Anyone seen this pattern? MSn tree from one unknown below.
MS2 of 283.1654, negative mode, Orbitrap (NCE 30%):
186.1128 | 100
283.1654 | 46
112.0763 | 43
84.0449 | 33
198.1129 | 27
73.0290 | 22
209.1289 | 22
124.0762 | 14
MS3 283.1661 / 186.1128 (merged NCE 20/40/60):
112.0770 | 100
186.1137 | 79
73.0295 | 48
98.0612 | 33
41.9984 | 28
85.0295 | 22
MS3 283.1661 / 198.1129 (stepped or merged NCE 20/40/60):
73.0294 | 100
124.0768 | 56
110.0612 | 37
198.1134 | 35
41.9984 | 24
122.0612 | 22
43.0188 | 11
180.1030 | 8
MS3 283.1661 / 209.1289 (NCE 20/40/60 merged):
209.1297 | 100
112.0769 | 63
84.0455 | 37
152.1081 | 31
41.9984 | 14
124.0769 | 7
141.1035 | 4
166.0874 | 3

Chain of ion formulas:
C14H23N2O4-, minus C5H7NO gives C9H16NO3-
C14H23N2O4-, minus C4H7NO gives C10H16NO3-
C14H23N2O4-, minus C3H6O2 gives C11H17N2O2-
{"adduct": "[M-H]-", "formula": "C14H24N2O4", "smiles": "CC(O)(CO)CNC(=O)C1CCCN(C(=O)C2CC2)C1"}
